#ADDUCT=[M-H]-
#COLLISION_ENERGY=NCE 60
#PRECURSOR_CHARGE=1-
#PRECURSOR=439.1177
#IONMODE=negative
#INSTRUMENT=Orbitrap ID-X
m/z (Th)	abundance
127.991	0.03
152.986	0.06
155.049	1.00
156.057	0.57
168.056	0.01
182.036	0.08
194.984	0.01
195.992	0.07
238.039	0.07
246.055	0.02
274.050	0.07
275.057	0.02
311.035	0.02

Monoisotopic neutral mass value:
440.1251
What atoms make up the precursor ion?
C22H20ClN4O4-
What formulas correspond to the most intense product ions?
238.039 C10H9ClN3O2-; 195.992 C7H3ClN3O2-; 182.036 C10H4N3O-; 156.057 C9H6N3-; 127.991 C5H3ClNO-
State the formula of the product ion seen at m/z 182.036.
C10H4N3O-
The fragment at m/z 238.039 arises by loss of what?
C12H11NO2
Candidate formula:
C22H21ClN4O4
Unsaturation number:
14
What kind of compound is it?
Organoheterocyclic compounds > Indoles and derivatives > N-alkylindoles
Which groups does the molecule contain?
carboxylic acid; benzene ring; pyridine; indole; aryl chloride
What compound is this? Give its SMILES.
CC(C)Oc1ncc(-c2nc(-c3cccc4c3ccn4CCCC(=O)O)no2)cc1Cl
